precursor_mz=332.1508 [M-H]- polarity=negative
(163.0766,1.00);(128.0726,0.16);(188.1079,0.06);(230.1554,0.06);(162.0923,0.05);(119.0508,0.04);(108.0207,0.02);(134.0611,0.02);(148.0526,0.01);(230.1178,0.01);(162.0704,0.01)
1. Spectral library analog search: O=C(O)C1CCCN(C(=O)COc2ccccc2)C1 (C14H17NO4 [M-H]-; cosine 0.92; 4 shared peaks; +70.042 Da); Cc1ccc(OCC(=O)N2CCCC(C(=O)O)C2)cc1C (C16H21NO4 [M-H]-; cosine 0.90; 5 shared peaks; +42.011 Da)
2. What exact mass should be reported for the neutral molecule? 333.1576
3. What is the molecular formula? C18H23NO5
4. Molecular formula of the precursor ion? C18H22NO5-
5. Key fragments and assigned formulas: 230.1554 C15H20NO-; 188.1079 C12H14NO-; 163.0766 C10H11O2-; 162.0923 C10H12NO-; 128.0726 C6H10NO2-; 119.0508 C8H7O-
6. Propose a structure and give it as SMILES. O(CC(=O)N1CCCC(C(=O)O)C1)c1cccc2c1OC(C)(C)C2
7. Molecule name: 1-{2-[(2,2-dimethyl-2,3-dihydro-1-benzofuran-7-yl)oxy]acetyl}piperidine-3-carboxylic acid
8. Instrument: Bruker timsTOF Pro 2
9. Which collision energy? 40 eV
10. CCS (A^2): 179.2
